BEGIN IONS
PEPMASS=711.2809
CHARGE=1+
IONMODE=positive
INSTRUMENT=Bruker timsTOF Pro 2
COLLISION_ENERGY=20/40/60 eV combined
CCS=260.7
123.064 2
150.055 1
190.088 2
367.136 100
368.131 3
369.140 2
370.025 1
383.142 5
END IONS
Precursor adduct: [2M+Na]+. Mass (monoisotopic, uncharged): 344.1460. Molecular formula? C15H19F3N4O2. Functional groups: amide, piperazine, pyrimidine, trifluoromethyl. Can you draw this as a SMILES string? Cc1nc(N2CCN(C(=O)C3CCCO3)CC2)cc(C(F)(F)F)n1.
